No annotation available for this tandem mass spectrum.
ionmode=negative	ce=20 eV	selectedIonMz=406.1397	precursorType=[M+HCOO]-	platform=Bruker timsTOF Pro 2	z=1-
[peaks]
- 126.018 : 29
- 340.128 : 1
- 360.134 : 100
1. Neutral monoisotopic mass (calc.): 361.1413
2. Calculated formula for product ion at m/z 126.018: C3H3F3NO-
3. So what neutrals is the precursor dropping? CH2O2 (formic acid from the adduct) to 360.134
4. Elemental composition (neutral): C16H19F4N3O2
5. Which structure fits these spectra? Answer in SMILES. O=C(CC(F)(F)F)NCCC(=O)N1CCN(c2ccc(F)cc2)CC1
